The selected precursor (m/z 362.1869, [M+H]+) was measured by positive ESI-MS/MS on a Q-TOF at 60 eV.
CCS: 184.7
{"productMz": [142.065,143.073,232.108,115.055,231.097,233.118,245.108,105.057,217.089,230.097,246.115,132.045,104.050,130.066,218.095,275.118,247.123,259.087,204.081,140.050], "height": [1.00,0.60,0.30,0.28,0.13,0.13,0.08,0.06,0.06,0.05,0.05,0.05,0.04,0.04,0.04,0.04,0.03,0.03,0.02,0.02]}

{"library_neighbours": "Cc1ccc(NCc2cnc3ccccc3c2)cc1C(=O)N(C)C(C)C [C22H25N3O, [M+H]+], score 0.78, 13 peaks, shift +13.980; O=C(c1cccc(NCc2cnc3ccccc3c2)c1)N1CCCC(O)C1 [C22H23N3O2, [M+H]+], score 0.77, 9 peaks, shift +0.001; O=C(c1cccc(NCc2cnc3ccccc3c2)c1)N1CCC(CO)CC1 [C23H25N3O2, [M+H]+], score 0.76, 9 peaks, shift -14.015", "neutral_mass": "361.1790", "candidate_formulas": "C22H23N3O2 (+1.7 ppm), C14H24F5N3O2 (+2.1 ppm), C14H27N5O4S (+3.5 ppm), C13H30F2N3O2PS (+8.8 ppm); 58 CHNOPSFCl formulas within 10 ppm", "formula": "C22H23N3O2", "smiles": "Cc1ccc(C(=O)N2CCOCC2)cc1NCc1cnc2ccccc2c1", "name": "2-methyl-5-(morpholine-4-carbonyl)-N-[(quinolin-3-yl)methyl]aniline"}
